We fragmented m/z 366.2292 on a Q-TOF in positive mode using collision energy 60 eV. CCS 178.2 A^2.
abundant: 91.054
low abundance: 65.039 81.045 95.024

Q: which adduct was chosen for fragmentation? [M+H]+
Formulas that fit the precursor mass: C21H27N5O (+1.0 ppm), C21H35NS2 (+2.3 ppm), C20H31NO5 (+4.7 ppm), C17H33ClFN3O2 (-7.1 ppm); 24 CHNOPSFCl formulas within 10 ppm
Which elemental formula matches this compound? C21H27N5O
Identify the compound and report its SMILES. CCn1nccc1C1OCCC1CNCc1cnn(Cc2ccccc2)c1
